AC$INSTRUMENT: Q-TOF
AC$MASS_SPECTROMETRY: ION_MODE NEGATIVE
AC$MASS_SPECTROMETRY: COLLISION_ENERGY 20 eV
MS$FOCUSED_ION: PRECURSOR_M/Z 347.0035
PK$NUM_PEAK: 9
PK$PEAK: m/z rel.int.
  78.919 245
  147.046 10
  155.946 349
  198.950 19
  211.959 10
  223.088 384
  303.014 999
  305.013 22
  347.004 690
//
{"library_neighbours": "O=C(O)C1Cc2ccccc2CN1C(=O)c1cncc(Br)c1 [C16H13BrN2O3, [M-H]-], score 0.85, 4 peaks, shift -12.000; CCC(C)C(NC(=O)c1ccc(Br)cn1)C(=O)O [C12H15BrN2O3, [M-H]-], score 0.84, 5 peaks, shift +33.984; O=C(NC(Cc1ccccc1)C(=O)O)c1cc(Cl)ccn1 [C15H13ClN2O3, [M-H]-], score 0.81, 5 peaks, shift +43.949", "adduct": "[M-H]-", "formula": "C15H13BrN2O3", "fragments": "303.014 C14H12BrN2O-, 223.088 C14H11N2O-, 155.946 C5H3BrN-", "neutral_losses": "CO2 (carbon dioxide) to 303.014", "diagnostic_ions": "78.919 = bromide", "smiles": "O=C(NC(Cc1ccccc1)C(=O)O)c1cncc(Br)c1", "name": "(2R)-2-[(5-bromopyridin-3-yl)formamido]-3-phenylpropanoic acid"}
